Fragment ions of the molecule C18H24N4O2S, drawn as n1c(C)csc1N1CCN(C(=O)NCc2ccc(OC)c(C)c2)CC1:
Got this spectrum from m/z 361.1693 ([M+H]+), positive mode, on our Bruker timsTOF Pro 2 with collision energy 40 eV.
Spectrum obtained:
intense (>30%)	135.081 [C9H11O+]
moderate (5-30%)	141.049 [C6H9N2S+], 184.091 [C8H14N3S+]
faint (<5%)	91.055 [C7H7+], 210.070 [C9H12N3OS+]
Ion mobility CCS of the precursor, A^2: 177.2
